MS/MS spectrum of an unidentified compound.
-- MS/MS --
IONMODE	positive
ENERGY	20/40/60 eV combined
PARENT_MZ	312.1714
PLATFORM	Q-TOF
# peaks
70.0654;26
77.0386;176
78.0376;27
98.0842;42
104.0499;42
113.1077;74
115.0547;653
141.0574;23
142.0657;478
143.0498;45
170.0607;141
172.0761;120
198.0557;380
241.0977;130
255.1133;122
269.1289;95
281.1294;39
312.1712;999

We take [M+H]+, so the intact neutral weighs 312.1714 - 1.0073 = 311.1641 Da.
We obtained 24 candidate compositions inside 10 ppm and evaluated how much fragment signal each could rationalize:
C11H21N9S +0.2 ppm, 80%
C9H23FN7O2P +2.0 ppm, 90%
C18H21N3O2 +2.4 ppm, 99%
C8H19F2N9O2 +3.7 ppm, 90%
Top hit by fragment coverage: C18H21N3O2 [+2.4 ppm, RDBE 10]
Top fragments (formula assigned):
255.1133 C15H15N2O2+, loss of C3H7N
241.0977 C14H13N2O2+, loss of C4H9N
198.0557 C12H8NO2+, loss of C6H14N2
172.0761 C11H10NO+, loss of C7H12N2O
170.0607 C11H8NO+, loss of C7H14N2O
142.0657 C10H8N+, loss of C8H14N2O2
77.0386 C6H5+, loss of C12H17N3O2; phenyl
Fragment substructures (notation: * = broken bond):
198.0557 *C(=O)c1ccnc(Oc2ccccc2)c1
172.0761 *c1ccnc(Oc2ccccc2)c1
170.0607 *c1ccnc(Oc2ccccc2)c1
77.0386 *c1ccccc1
Solution: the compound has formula C18H21N3O2 and SMILES CC1CN(C)CCN1C(=O)c1ccnc(Oc2ccccc2)c1.
